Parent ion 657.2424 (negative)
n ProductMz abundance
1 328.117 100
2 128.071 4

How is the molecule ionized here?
[2M-H]-
Formula:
C16H18F3NO3
Elucidated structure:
O=C(CCc1ccccc1C(F)(F)F)NC1CCC(C(=O)O)C1
MS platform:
Bruker timsTOF Pro 2
CE:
40 eV
CCS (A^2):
242.0
